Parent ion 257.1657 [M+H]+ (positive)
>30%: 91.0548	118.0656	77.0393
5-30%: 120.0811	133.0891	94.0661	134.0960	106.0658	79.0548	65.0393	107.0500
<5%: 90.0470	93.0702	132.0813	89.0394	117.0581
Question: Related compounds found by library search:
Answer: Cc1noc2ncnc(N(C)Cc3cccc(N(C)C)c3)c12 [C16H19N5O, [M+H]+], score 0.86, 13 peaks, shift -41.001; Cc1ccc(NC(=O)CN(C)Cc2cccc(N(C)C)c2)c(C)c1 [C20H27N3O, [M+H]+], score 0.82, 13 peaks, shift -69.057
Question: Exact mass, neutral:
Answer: 256.1576
Question: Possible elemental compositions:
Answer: C13H21FN2O2 (-1.1 ppm), C16H20N2O (+3.4 ppm), C11H20F4N2 (+8.4 ppm); 11 CHNOPSFCl formulas within 10 ppm
Question: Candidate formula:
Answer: C16H20N2O
Question: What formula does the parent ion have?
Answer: C16H21N2O+
Question: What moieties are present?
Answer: phenol, secondary amine, aniline nitrogen, benzene ring
Question: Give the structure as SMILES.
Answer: c1(N(C)C)cccc(CNCc2cccc(O)c2)c1
Question: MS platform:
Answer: Bruker timsTOF Pro 2
Question: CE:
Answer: 60 eV
